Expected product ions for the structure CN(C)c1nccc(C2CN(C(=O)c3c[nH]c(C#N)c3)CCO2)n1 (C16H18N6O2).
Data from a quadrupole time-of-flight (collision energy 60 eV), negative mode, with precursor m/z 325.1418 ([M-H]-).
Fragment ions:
> (90.0225,100.0)
> (91.0299,56.4)
> (104.0372,4.8)
> (116.0248,76.5)
> (117.0455,4.9)
> (118.0165,12.9)
> (119.0240,5.3)
> (129.0330,2.9)
> (130.0414,34.6)
> (136.0864,5.8)
> (146.0376,5.0)
> (147.0663,2.6)
> (158.0350,3.2)
> (160.0506,3.9)
> (161.0819,7.5)
> (163.0975,6.9)
